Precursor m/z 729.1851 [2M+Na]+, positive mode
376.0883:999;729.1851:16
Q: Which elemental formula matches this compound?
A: C19H13F2N3O2
Q: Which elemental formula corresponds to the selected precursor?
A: C38H26F4N6NaO4+
Q: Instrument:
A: Bruker timsTOF Pro 2
Q: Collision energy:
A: 20/40/60 eV combined
Q: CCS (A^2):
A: 266.6
